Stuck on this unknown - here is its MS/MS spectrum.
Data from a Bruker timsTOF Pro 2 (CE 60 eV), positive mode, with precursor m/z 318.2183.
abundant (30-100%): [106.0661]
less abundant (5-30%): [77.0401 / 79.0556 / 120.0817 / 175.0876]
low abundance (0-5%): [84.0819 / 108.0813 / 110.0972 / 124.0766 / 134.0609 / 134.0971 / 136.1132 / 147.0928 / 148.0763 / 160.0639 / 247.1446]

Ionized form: [M+H]+. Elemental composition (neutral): C18H27N3O2. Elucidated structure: COC1CC(CN2CCCC2)N(C(=O)c2cc(CC)ccn2)C1. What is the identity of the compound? 4-ethyl-2-[(2S,4S)-4-methoxy-2-[(pyrrolidin-1-yl)methyl]pyrrolidine-1-carbonyl]pyridine.
